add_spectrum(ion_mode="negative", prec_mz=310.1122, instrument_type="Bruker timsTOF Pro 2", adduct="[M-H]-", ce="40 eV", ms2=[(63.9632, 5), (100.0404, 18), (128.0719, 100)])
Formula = C15H21NO4S
Name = 2-[N-cyclobutyl(4-ethylphenyl)methanesulfonamido]acetic acid
Smiles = CCc1ccc(CS(=O)(=O)N(CC(=O)O)C2CCC2)cc1
